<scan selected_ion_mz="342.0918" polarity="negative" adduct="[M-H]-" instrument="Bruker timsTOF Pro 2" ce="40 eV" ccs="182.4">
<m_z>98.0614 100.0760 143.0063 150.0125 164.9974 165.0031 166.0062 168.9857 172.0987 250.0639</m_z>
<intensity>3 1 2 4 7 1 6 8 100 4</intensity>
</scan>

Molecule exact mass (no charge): 343.0987. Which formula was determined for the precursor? C16H18ClFNO4-. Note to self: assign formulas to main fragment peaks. 250.0639 C13H13ClNO2-, 172.0987 C8H14NO3-, 168.9857 C8H3ClFO-, 166.0062 C8H5ClNO-, 98.0614 C5H8NO-. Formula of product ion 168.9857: C8H3ClFO-. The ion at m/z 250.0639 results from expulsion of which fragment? C3H5FO2. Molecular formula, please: C16H19ClFNO4. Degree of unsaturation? 7. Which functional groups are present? carboxylic acid; amide; benzene ring; aryl fluoride; aryl chloride. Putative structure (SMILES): c1ccc(F)c(CC(=O)N(CCC(=O)O)CC2CCCO2)c1Cl.
